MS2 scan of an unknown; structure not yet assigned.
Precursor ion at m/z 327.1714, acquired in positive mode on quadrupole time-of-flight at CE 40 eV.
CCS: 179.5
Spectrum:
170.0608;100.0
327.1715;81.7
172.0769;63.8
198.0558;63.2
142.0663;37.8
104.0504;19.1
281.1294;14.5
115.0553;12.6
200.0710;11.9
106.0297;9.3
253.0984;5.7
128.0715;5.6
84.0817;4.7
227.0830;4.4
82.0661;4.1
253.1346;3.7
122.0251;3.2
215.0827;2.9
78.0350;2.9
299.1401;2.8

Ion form [M+H]+; neutral M computed as 327.1714 - 1.0073 = 326.1641.
Entry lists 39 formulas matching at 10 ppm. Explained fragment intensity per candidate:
C12H22N8OS +1.2 ppm, 70%
C10H24FN6O3P +3.0 ppm, 89%
C19H22N2O3 +3.3 ppm, 100%
C9H20F2N8O3 +4.5 ppm, 89%
Given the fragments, C19H22N2O3 is the most plausible formula (+3.3 ppm; RDBE 10).
Proposed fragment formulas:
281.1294 C17H17N2O2+, loss of ethanol (C2H6O)
253.0984 C15H13N2O2+, loss of C4H10O
200.0710 C12H10NO2+, loss of C7H13NO
198.0558 C12H8NO2+, loss of C7H15NO
172.0769 C11H10NO+, loss of C8H13NO2
170.0608 C11H8NO+, loss of C8H15NO2
142.0663 C10H8N+, loss of C9H15NO3
128.0715 C6H10NO2+, loss of C13H13NO
106.0297 C6H4NO+, loss of C13H19NO2
Possible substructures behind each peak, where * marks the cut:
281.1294 *C1CCCN(C(=O)c2ccnc(Oc3ccccc3)c2)C1
200.0710 *C(=O)c1ccnc(Oc2ccccc2)c1
198.0558 *C(=O)c1ccnc(Oc2ccccc2)c1
172.0769 *c1ccnc(Oc2ccccc2)c1
Thus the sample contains 4-(3-ethoxypiperidine-1-carbonyl)-2-phenoxypyridine (C19H22N2O3), drawn as C1CCC(OCC)CN1C(=O)c1ccnc(Oc2ccccc2)c1.
Similar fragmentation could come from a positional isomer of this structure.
